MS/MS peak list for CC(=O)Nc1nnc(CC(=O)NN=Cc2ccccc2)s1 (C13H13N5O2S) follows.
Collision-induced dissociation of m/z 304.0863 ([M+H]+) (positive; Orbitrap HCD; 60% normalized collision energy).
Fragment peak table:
strong (>30%): 114.0117 [C3H4N3S+] 121.0756 [C7H9N2+] 142.0066 [C4H4N3OS+]
medium (5-30%): 43.0289 [CH3N2+] 58.9947 75.0008 91.0538 [C7H7+] 95.0487 104.0490 [C7H6N+] 105.0443 116.0273 [C3H6N3S+] 129.0225 [C3H5N4S+] 140.9987 [C4H3N3OS+] 184.0172 [C6H6N3O2S+]
weak (<5%): 59.9900 92.0617 106.0646 [C7H8N+] 124.9799 [C4HN2OS+] 141.0225 [C4H5N4S+] 147.0550 [C8H7N2O+]
